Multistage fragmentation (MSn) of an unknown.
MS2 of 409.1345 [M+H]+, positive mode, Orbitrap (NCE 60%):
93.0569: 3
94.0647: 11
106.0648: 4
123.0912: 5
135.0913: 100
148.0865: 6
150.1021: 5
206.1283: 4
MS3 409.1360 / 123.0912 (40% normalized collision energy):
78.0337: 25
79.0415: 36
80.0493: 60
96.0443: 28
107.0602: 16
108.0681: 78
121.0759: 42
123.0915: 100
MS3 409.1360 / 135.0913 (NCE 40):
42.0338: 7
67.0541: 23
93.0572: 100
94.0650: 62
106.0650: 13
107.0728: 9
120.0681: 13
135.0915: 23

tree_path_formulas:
C18H25N4O3S2+, minus C11H14N2O3S2 gives C7H11N2+
C18H25N4O3S2+, minus C10H14N2O3S2 gives C8H11N2+
1. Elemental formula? C18H24N4O3S2
2. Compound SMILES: C1(C(=O)NCc2ccc(N(C)C)nc2)CCN(S(=O)(=O)c2cccs2)CC1
